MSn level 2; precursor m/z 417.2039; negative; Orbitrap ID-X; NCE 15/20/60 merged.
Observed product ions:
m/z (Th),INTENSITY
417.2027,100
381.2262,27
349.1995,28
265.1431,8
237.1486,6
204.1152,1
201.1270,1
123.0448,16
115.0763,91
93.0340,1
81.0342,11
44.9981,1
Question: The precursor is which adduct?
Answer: [M+Cl]-
Question: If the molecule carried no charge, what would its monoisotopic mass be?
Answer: 382.2355
Question: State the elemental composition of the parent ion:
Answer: C21H34ClO6-
Question: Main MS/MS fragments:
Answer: 381.2262 C21H33O6-; 349.1995 C20H29O5-; 265.1431 C15H21O4-; 237.1486 C14H21O3-; 123.0448 C7H7O2-; 115.0763 C6H11O2-; 81.0342 C5H5O-
Question: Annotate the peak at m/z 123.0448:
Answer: C7H7O2-
Question: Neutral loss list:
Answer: ClH (hydrogen chloride) to 381.2262
Question: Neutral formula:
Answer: C21H34O6
Question: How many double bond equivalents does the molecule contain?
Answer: 5
Question: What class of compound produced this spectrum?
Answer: Naphthofurans
Question: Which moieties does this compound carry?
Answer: ester; alcohol
Question: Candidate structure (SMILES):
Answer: C1(O)OCC2=CC(OC(=O)CCCCC)C3C(C)(C)CCC(O)C3(C)C21O
